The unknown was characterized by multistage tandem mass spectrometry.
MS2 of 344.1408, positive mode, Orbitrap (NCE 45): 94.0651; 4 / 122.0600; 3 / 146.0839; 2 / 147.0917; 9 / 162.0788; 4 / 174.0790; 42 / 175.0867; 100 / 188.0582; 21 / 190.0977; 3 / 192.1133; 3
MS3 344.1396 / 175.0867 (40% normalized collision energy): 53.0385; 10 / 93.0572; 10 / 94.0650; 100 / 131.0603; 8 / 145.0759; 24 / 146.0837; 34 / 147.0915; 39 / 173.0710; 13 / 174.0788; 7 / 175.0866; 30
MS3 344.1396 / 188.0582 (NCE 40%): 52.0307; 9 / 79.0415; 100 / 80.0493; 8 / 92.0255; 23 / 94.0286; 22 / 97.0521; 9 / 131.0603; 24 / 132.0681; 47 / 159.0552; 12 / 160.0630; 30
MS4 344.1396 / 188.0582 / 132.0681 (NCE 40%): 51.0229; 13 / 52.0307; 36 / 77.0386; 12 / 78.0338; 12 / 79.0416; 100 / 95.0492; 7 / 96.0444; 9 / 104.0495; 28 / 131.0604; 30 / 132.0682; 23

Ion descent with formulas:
C18H19FN3O3+, minus C8H8FNO2 gives C10H11N2O+
C18H19FN3O3+, minus C8H11FNO gives C10H8N2O2+, minus C2O2 gives C8H8N2+
Adduct	[M+H]+
Formula	C18H18FN3O3
Smiles	Cn1cc(-c2ccco2)nc1CCNC(=O)COc1ccc(F)cc1
